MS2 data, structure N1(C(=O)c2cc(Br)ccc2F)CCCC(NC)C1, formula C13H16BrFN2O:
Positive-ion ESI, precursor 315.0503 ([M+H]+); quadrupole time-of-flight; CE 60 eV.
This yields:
94.022(26%) 112.033(3%) 152.934(4%) 172.940(91%) 200.937(100%)
